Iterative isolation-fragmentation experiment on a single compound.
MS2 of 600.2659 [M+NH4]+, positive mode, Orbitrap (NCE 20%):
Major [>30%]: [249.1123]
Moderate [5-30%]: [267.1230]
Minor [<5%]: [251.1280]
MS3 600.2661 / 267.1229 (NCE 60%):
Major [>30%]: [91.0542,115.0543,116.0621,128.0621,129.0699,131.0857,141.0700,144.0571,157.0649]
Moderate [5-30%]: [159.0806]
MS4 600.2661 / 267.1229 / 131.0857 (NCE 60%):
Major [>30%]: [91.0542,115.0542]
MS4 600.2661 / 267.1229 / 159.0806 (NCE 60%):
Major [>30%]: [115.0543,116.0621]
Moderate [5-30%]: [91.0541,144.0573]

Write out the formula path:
C28H42NO13+, minus C14H23NO8 gives C14H19O5+, minus C3H8O4 gives C11H11O+
formula: C28H38O13
class: Lignan glycosides
np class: Shikimates and Phenylpropanoids / Lignans
name: (-)-Lyoniresinol 9'-O-glucoside
smiles: COc1cc(C2c3c(cc(OC)c(O)c3OC)CC(CO)C2COC2OC(CO)C(O)C(O)C2O)cc(OC)c1O
reported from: Acanthus ilicifolius, Cordiera sessilis, Chaenomeles sinensis, Barleria lupulina and others
